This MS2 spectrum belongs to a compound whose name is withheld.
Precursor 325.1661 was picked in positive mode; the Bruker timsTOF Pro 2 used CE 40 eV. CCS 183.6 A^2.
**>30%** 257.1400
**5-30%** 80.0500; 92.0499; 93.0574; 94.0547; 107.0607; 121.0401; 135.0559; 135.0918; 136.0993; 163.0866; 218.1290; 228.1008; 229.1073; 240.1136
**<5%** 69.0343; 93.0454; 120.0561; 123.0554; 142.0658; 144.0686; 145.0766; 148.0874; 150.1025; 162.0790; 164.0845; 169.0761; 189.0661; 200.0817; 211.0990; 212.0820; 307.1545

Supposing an [M+H]+ ion, M works out to 325.1661 - 1.0073 = 324.1588 Da.
Formula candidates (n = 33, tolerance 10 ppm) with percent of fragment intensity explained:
C18H20N4O2 +0.6 ppm, 97%
C13H21ClN8 +3.2 ppm, 90%
C16H25N2O3P -4.5 ppm, 92%
C17H25ClN2O2 -5.0 ppm, 87%
C11H17FN10O +5.4 ppm, 100%
Equal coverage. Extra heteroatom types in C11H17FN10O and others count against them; C18H20N4O2 stands (+0.6 ppm, RDBE 11).
Explaining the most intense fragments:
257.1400 C14H17N4O+, loss of C4H4O
135.0559 C7H7N2O+, loss of C11H14N2O
121.0401 C6H5N2O+, loss of C12H16N2O
107.0607 C6H7N2+, loss of C12H14N2O2
92.0499 C6H6N+, loss of C12H15N3O2
Candidate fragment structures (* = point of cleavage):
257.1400 *Nc1cc(C(=O)N(CC)Cc2ccncc2)ccn1
135.0559 *C(=O)N(*)Cc1ccncc1
107.0607 *N(*)Cc1ccncc1
92.0499 *Cc1ccncc1
This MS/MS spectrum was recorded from CCN(Cc1ccncc1)C(=O)c1ccnc(NC(=O)C2CC2)c1, which has the formula C18H20N4O2.
